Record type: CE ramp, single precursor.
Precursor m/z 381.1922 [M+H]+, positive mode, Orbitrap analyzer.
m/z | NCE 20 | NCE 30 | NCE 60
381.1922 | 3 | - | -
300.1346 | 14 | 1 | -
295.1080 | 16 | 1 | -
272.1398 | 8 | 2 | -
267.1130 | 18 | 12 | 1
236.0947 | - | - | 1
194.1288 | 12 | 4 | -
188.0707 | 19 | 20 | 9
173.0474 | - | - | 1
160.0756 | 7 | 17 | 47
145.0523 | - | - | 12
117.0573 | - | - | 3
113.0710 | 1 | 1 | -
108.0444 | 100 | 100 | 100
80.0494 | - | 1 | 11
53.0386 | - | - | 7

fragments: 300.1346 C16H18N3O3+; 194.1288 C10H16N3O+; 188.0707 C11H10NO2+; 160.0756 C10H10NO+; 145.0523 C9H7NO+; 108.0444 C6H6NO+; 80.0494 C5H6N+
formula: C21H24N4O3
smiles: n1(C)cccc1C(=O)N1CCN(C(=O)Cc2c[nH]c3ccc(OC)cc23)CC1
